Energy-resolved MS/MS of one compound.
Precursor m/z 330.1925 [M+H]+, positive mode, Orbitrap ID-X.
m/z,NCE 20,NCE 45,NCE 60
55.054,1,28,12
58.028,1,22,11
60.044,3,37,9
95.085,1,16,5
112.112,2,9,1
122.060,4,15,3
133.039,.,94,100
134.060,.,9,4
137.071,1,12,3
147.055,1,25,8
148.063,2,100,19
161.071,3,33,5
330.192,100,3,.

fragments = 95.085 C7H11+; 60.044 C2H6NO+; 58.028 C2H4NO+; 55.054 C4H7+
formula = C17H23N5O2
smiles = COc1ccc(-c2cn(CC(=O)NC3CCCCCC3)nn2)cn1
